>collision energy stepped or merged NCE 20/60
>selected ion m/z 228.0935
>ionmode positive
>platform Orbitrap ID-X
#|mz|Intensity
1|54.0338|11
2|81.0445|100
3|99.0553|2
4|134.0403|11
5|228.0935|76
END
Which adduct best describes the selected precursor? [M+H]+
Theoretical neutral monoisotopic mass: 227.0859
Formulas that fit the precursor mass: C7H18ClN3OS (+1.4 ppm), C13H10FN3 (+1.5 ppm), C6H18N3O2PS (+2.2 ppm), C10H11F2N3O (-3.5 ppm), C5H14FN5O2S (+4.4 ppm)
Which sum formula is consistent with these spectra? C13H10FN3
Write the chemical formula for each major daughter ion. 134.0403 C8H5FN+; 81.0445 C4H5N2+
What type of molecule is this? Benzene and substituted derivatives / Benzonitriles
What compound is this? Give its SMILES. N#Cc1ccc(C2CCc3cncn32)c(F)c1
Which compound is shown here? osilodrostat
